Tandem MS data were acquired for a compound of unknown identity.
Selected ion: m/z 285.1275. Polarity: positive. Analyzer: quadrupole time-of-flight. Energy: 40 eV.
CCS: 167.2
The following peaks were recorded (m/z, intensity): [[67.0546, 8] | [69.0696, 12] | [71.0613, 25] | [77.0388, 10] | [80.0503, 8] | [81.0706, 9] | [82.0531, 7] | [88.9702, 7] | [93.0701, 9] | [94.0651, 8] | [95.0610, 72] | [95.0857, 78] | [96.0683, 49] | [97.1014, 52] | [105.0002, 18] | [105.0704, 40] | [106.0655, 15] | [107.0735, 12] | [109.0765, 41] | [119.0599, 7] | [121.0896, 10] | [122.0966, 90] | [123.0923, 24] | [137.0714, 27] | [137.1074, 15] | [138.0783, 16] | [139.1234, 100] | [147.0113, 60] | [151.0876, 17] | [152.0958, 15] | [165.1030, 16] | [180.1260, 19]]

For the [M+H]+ case the neutral comes to 285.1275 - 1.0073 = 284.1202 Da.
Of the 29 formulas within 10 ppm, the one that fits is C13H20N2O3S (+2.7 ppm, RDBE 5).
Product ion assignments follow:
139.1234 C8H15N2+, loss of C5H6O3S
97.1014 C7H13+, loss of C6H8N2O3S
96.0683 C5H8N2+, loss of C8H13O3S
95.0857 C7H11+, loss of C6H10N2O3S
95.0610 C5H7N2+, loss of C8H14O3S
Fragments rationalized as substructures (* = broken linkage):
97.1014 *C1CCCC(C)C1
95.0857 *C1CCCC(C)C1
The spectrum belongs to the C13H20N2O3S compound CC1CCCC(c2noc(CS(=O)(=O)C3CC3)n2)C1.
